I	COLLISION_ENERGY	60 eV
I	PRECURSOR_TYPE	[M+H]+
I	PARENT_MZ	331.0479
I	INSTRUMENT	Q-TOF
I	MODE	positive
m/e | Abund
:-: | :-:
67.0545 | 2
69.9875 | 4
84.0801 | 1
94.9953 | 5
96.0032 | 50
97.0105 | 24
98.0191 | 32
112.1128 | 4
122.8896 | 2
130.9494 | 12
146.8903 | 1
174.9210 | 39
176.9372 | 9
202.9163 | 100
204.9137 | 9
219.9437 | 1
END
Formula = C13H19BrN2OS
Smiles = Cc1cc(C(=O)NC2CCCC2N(C)C)c(Br)s1
